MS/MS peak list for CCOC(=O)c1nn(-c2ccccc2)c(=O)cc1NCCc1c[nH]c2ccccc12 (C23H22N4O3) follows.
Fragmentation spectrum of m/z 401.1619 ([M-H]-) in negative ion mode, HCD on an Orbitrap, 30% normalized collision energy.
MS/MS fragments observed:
strong (>30%): 159.0556 186.0663 [C10H8N3O-] 258.0873 [C13H12N3O3-]
medium (5-30%): 212.0458 [C11H6N3O2-] 226.0613 [C12H8N3O2-] 355.1190 [C21H15N4O2-] 401.1611 [C23H21N4O3-]
